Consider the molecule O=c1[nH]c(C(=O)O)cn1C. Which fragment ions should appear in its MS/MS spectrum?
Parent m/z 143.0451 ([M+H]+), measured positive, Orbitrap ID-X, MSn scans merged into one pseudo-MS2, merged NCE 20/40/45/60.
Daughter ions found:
# INTENSE (>30%)
143.0456 [C5H7N2O3+] 69.0446 [C3H5N2+]
# MODERATE (5-30%)
42.0338 125.0347 [C5H5N2O2+]
# FAINT (<5%)
68.0130 [C3H2NO+]
